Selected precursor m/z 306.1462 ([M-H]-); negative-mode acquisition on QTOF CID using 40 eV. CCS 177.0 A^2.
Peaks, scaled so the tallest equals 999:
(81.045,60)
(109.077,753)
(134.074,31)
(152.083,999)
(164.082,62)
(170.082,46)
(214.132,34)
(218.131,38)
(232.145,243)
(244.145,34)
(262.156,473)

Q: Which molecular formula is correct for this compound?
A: C15H21N3O4
Q: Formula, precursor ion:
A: C15H20N3O4-
Q: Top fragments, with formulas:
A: 262.156 C14H20N3O2-; 152.083 C7H10N3O-; 109.077 C6H9N2-
Q: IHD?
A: 7
Q: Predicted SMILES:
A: CC(C)c1cc(C(=O)N2CC3COCCC3(C(=O)O)C2)n[nH]1
